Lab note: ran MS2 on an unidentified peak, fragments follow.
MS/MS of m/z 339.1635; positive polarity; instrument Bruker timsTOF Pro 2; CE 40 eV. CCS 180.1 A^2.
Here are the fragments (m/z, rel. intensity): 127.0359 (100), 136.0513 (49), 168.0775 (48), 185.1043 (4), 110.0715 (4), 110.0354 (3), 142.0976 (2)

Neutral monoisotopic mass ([M+H]+): 339.1635 - 1.0073 = 338.1562 Da
Accurate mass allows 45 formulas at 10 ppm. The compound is C16H20F2N4O2 (+2.3 ppm, 8 rings plus double bonds).
Interpreting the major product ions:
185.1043 C7H13N4O2+, loss of C9H8F2
168.0775 C7H10N3O2+, loss of C9H11F2N
127.0359 C7H5F2+, loss of C9H16N4O2
110.0715 C5H8N3+, loss of C11H13F2NO2
Verdict: CCC(NC(=O)Nc1ccn(CCOC)n1)c1cc(F)ccc1F (formula C16H20F2N4O2).
